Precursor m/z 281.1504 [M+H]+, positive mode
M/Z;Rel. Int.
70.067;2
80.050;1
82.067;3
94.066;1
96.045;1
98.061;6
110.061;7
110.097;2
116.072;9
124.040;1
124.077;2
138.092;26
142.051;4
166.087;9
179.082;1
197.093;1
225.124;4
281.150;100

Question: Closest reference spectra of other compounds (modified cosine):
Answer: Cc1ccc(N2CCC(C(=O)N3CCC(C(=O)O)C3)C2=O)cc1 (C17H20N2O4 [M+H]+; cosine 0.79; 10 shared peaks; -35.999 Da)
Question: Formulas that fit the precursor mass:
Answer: C17H19F3 (-2.7 ppm), C14H20N2O4 (+2.9 ppm), C13H25ClO4 (-3.6 ppm), C12H22F2N2OS (+3.7 ppm); 19 CHNOPSFCl formulas within 10 ppm
Question: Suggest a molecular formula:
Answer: C14H20N2O4
Question: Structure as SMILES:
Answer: CCc1noc(CC)c1CC(=O)N1CCC(C(=O)O)C1
Question: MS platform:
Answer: Bruker timsTOF Pro 2
Question: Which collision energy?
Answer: 20/40/60 eV combined
Question: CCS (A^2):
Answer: 165.7
